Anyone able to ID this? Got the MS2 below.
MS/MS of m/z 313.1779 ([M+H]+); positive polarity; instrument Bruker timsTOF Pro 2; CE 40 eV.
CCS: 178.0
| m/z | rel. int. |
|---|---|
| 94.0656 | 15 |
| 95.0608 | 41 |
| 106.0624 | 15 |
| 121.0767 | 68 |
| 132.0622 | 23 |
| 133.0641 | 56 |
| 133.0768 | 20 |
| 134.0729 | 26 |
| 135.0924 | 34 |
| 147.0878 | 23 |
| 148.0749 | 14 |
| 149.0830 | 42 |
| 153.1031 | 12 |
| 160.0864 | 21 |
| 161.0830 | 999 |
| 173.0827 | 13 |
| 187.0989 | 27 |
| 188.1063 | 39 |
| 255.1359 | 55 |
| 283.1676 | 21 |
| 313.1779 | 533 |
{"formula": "C16H20N6O", "smiles": "Cn1cc(C2CN(c3ccnc4c3cnn4C)CC2CO)cn1"}
